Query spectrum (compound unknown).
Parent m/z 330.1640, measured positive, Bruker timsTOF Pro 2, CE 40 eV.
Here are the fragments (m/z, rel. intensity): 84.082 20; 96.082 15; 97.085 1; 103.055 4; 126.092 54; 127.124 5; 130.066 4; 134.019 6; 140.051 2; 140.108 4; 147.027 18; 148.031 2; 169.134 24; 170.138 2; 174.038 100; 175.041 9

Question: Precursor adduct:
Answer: [M+H]+
Question: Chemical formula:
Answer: C18H23N3OS
Question: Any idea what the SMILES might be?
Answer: CC(=O)N(C)C1CCN(Cc2ncc(-c3ccccc3)s2)CC1
